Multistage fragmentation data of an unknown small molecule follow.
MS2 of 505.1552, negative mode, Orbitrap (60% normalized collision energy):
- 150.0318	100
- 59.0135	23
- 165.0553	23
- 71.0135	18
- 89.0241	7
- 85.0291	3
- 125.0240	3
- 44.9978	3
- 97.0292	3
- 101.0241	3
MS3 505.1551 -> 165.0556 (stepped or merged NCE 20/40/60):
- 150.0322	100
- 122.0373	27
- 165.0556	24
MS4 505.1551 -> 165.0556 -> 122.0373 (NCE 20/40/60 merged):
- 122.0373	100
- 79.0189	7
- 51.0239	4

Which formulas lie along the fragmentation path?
C21H29O14- -(C12H20O11)-> C9H9O3- -(C2H3O)-> C7H6O2-
Question: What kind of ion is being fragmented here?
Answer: [M+HCOO]-
Question: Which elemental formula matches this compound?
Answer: C20H28O12
Question: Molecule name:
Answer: Neolloydosin
Question: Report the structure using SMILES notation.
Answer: COc1cc(C(C)=O)ccc1OC1OC(COC2OCC(O)C(O)C2O)C(O)C(O)C1O
